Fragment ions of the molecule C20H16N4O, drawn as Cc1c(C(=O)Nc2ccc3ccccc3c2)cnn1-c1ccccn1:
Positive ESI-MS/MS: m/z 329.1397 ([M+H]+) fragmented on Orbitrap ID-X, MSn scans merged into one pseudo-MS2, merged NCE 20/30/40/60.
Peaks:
mz=42.034 int=4
mz=51.023 int=9
mz=78.034 int=30 ion=C5H4N+
mz=96.044 int=59
mz=131.060 int=4
mz=145.039 int=11
mz=186.066 int=100 ion=C10H8N3O+
mz=329.139 int=28 ion=C20H17N4O+
